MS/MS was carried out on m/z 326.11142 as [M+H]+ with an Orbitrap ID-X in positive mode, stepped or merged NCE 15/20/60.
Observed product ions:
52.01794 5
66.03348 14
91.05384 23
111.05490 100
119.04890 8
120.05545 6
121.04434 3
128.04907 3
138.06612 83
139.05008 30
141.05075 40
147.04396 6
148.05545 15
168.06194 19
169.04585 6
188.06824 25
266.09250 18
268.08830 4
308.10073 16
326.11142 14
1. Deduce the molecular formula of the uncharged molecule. C15H14F3N3O2
2. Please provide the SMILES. Cc1cnc(C(=O)NC(CO)c2ccccc2C(F)(F)F)cn1
